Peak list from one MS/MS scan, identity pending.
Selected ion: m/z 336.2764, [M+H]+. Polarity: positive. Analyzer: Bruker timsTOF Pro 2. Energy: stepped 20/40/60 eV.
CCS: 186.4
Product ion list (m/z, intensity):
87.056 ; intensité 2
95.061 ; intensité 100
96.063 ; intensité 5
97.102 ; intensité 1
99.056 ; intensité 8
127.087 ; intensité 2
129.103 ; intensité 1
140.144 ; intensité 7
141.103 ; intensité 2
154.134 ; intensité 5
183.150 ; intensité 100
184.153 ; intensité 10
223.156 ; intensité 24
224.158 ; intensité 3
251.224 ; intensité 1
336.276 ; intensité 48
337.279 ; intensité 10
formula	C18H33N5O
smiles	N1(CCNC(=O)N(CCC)Cc2cnn(C)c2)CC(C)CC(C)C1
